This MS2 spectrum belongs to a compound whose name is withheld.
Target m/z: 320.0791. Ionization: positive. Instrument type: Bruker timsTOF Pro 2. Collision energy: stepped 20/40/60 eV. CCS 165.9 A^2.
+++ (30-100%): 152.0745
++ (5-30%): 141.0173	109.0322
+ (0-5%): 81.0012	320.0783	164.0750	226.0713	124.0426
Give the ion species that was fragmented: [M+H]+. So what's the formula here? C13H18FNO3S2. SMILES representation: CCS(=O)(=O)CCN(C)C(=O)CSc1ccc(F)cc1.
